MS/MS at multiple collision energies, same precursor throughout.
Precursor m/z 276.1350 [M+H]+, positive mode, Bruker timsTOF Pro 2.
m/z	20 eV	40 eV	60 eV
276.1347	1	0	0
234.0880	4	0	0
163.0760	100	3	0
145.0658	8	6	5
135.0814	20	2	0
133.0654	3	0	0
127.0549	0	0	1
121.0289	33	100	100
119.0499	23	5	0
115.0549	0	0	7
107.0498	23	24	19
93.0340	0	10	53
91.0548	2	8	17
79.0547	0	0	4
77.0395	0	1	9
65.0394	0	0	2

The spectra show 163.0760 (C10H11O2+) as the strongest signal at low energy, with 121.0289 (C7H5O2+) taking its place at high energy.
1. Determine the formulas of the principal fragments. 163.0760 C10H11O2+; 135.0814 C9H11O+; 121.0289 C7H5O2+; 119.0499 C8H7O+; 107.0498 C7H7O+; 93.0340 C6H5O+; 91.0548 C7H7+
2. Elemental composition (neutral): C14H17N3O3
3. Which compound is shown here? N-(4-ethyl-1,2,5-oxadiazol-3-yl)-2-propoxybenzamide
4. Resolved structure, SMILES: CCCOc1ccccc1C(=O)Nc1nonc1CC
